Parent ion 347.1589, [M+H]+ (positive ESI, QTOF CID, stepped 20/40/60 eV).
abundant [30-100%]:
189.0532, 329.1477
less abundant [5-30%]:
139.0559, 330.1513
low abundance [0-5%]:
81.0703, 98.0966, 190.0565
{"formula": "C16H21F3N2O3", "smiles": "COc1ccc(C(NC(=O)NCCC2(O)CCC2)C(F)(F)F)cc1"}
